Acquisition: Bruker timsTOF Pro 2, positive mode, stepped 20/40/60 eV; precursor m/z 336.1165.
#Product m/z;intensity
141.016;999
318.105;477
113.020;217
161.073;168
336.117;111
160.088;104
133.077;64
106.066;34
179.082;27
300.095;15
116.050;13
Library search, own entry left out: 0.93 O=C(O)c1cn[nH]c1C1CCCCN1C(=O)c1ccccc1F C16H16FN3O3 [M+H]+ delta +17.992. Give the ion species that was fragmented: [M+H]+. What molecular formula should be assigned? C16H15F2N3O3. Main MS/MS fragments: 318.105 C16H14F2N3O2+; 141.016 C7H3F2O+; 113.020 C6H3F2+. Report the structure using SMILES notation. Fc1c(F)cccc1C(=O)N1CCCCC1c1[nH]ncc1C(=O)O.
